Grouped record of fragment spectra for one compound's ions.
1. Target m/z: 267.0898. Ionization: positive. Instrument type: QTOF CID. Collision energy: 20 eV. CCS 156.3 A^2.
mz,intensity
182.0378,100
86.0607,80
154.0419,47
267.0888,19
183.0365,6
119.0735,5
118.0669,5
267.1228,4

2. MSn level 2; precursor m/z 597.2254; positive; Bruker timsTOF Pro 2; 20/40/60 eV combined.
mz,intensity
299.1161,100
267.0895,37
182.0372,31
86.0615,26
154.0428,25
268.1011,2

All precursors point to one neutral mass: 298.1087 from 267.0898 as [M+H-CH3OH]+, 298.1091 from 597.2254 as [2M+H]+.
{"formula": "C14H19ClN2O3", "fragments": "from the [M+H-CH3OH]+ precursor, 182.0378 C9H9ClNO+; 154.0419 C8H9ClN+; 119.0735 C8H9N+; 118.0669 C8H8N+; 86.0607 C4H8NO+", "smiles": "COC(CNC(=O)C1COCCN1)c1ccccc1Cl"}
